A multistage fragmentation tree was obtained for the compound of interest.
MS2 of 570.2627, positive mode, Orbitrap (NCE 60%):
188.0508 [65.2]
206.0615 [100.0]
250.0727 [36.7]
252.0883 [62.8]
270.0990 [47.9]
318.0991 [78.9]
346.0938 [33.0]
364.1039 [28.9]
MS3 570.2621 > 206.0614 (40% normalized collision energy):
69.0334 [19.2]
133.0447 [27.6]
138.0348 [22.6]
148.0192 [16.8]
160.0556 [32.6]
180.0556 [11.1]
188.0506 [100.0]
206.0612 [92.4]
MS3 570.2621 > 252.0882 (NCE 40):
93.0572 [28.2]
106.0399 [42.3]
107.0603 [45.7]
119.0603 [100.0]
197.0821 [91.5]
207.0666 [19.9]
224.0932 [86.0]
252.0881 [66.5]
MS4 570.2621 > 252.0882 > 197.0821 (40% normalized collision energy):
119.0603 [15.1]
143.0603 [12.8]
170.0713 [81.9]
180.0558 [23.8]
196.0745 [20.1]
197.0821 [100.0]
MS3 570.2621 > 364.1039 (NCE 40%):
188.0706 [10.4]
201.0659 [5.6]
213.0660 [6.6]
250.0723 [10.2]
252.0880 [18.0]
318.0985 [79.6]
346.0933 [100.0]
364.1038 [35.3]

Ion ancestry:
C31H33FN7O3+ -(C20H24N6O)-> C11H9FNO2+
C31H33FN7O3+ -(C10H21FNO2)-> C21H12N6O+
1. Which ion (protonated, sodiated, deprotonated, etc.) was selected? [M+H]+
2. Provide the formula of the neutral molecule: C31H32FN7O3
3. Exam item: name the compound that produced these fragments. CDK9-IN-8
4. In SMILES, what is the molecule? CN(C)C(=O)c1cc2cnc(Nc3ccc(NC(=O)C4(C(=O)Nc5ccc(F)cc5)CC4)cc3)nc2n1C1CCCC1
